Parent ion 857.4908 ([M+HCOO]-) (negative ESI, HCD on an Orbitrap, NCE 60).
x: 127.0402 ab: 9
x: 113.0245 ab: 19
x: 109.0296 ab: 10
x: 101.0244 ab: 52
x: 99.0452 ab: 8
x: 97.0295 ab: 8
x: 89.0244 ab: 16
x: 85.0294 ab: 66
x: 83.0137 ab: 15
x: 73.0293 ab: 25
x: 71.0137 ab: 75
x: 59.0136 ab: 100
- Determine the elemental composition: C43H72O14
- Give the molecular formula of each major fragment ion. 113.0245 C5H5O3-, 101.0244 C4H5O3-, 89.0244 C3H5O3-, 85.0294 C4H5O2-, 83.0137 C4H3O2-, 73.0293 C3H5O2-, 71.0137 C3H3O2-, 59.0136 C2H3O2-
- Any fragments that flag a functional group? 113.0245 = hexuronic-acid or hexose ring fragment; 59.0136 = acetate or sugar cross-ring ion
- NP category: Terpenoids; Triterpenoids; Oleanane triterpenoids
- Best-matching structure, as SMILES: COC1C=C2C3CC(C)(C)CCC3(CO)C(O)CC2(C)C2(C)CCC3C(C)(CO)C(OC4OC(C)C(O)C(OC5OC(CO)C(O)C(O)C5O)C4O)CCC3(C)C12
